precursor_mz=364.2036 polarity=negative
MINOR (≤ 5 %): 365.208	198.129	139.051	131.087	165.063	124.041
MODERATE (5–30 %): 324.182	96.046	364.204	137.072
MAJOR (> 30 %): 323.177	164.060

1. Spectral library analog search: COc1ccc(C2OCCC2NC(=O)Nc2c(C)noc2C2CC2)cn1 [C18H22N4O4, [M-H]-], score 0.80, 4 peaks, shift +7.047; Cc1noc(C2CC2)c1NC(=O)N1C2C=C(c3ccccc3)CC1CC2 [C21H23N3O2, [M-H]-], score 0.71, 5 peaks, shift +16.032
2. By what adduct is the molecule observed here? [M-H]-
3. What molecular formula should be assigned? C22H27N3O2
4. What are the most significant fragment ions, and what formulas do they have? 323.177 C20H23N2O2-; 198.129 C14H16N-; 164.060 C8H8N2O2-; 137.072 C7H9N2O-; 96.046 C5H6NO-
5. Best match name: N-(5-cyclopropyl-3-methyl-1,2-oxazol-4-yl)-2-(1,2,3,4-tetrahydronaphthalen-1-yl)pyrrolidine-1-carboxamide
6. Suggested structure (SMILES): Cc1noc(C2CC2)c1NC(=O)N1CCCC1C1CCCc2ccccc21
7. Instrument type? Bruker timsTOF Pro 2
8. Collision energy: 20 eV
9. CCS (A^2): 194.0
